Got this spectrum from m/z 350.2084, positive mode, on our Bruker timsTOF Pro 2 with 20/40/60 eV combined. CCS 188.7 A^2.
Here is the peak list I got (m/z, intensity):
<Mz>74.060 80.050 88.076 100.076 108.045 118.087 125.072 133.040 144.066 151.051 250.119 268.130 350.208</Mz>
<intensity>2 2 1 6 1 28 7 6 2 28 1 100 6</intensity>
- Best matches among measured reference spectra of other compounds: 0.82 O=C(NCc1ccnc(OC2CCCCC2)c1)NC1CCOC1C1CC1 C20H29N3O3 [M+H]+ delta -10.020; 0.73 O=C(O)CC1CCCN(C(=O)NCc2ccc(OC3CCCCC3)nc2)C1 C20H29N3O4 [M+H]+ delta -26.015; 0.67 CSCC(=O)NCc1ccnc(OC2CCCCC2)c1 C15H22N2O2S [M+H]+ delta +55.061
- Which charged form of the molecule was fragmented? [M+H]+
- Enter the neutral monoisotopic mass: 349.2002
- Which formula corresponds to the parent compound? C18H27N3O4
- Major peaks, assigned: 268.130 C12H18N3O4+, 151.051 C7H7N2O2+, 125.072 C6H9N2O+, 118.087 C5H12NO2+, 100.076 C5H10NO+
- Annotated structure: O=C(NCc1ccnc(OC2CCCCC2)c1)N1CCOC(CO)C1
